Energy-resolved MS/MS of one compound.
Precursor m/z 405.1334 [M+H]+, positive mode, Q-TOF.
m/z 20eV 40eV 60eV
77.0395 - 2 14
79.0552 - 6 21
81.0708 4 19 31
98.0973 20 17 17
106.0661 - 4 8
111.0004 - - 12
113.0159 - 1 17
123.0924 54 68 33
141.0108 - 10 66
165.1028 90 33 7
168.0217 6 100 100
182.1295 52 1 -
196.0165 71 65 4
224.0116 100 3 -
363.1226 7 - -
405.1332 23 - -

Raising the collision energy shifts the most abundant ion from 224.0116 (C10H7ClNO3+) to 168.0217 (C8H7ClNO+).
Elemental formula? C19H21ClN4O4. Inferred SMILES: Cc1nc(C2(NC(=O)CN3C(=O)COc4ccc(Cl)cc43)CCCCC2)no1.
